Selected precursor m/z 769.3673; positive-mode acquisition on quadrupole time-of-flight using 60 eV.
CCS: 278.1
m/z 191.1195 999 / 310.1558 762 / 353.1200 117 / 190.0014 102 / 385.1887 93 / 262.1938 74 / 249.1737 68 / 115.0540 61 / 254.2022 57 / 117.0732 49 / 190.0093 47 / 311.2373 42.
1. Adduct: [2M+H]+
2. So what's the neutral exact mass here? 384.1798
3. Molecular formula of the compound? C20H24N4O4
4. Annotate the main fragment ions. 310.1558 C18H20N3O2+, 191.1195 C11H15N2O+
5. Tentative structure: Cn1cc(C(=O)Nc2ccc(C(=O)NCC(=O)O)cc2)c(C2CCCCC2)n1
